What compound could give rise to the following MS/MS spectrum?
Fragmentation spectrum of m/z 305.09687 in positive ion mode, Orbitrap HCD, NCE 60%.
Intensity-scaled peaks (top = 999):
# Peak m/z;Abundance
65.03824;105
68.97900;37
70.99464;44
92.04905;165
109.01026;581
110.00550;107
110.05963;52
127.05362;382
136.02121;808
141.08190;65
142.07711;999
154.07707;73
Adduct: [M+H]+
Formula: C13H13FN6S
Smiles: CCc1ncnc(NCc2cn(-c3cccs3)nn2)c1F
